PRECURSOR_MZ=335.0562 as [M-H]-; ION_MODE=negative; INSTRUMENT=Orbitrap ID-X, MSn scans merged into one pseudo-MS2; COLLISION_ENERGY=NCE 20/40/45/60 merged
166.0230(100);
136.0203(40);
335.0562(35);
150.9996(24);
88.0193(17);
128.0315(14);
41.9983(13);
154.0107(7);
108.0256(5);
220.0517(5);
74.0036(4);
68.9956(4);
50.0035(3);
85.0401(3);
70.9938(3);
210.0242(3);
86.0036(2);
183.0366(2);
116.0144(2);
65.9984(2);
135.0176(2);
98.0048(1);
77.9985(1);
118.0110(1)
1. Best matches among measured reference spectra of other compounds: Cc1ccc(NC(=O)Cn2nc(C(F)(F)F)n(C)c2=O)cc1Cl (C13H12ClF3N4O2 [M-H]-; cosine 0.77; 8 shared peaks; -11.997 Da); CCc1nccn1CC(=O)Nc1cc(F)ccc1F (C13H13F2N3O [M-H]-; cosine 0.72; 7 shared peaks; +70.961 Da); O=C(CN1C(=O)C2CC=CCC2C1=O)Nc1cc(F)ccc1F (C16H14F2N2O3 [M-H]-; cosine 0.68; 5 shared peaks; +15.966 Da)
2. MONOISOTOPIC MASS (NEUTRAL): 336.0646
3. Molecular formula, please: C12H9F5N4O2
4. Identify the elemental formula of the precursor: C12H8F5N4O2-
5. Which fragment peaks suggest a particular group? 41.9983 = cyanate
6. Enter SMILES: n1(CC(=O)Nc2cc(F)ccc2F)nc(C(F)(F)F)n(C)c1=O
